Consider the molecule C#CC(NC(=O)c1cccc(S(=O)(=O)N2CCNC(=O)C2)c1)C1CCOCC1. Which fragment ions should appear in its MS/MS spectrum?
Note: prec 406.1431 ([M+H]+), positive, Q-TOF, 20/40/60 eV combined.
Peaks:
strong (>30%): 105.0337 [C7H5O+] 168.9958 [C7H5O3S+] 267.0442 406.1439 [C19H24N3O5S+]
medium (5-30%): 77.0388 [C6H5+] 83.0492 [C5H7O+] 91.0545 [C7H7+] 93.0699 [C7H9+] 95.0857 [C7H11+] 99.0554 [C4H7N2O+] 121.0287 [C7H5O2+] 123.0806 [C8H11O+] 238.0650 266.0597 284.0702 [C11H14N3O4S+] 378.1491 [C18H24N3O4S+]
Collision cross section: 193.2
